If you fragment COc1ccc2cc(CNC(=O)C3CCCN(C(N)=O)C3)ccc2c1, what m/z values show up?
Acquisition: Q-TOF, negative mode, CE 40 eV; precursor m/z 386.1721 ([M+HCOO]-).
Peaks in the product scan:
(156.059; 2), (170.062; 11) "C11H8NO-", (185.097; 3), (213.081; 2) "C13H11NO2-", (228.104; 5) "C14H14NO2-", (282.138; 5), (297.160; 100) "C18H21N2O2-"
CCS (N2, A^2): 199.8
